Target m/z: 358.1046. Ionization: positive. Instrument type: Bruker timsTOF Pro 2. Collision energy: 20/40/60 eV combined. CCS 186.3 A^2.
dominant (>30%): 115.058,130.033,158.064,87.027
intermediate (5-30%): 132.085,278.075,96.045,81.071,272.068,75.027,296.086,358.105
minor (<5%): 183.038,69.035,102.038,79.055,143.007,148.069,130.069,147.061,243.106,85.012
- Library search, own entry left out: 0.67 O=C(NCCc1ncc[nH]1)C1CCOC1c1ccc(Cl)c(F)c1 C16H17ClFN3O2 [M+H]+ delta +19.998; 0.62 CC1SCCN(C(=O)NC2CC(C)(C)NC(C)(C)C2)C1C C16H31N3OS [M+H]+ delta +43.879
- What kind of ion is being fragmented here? [M+H]+
- Assigned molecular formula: C17H21ClFNO2S
- How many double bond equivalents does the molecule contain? 7
- Assigned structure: CCSC1(CNC(=O)C2CCOC2c2ccc(Cl)c(F)c2)CC1
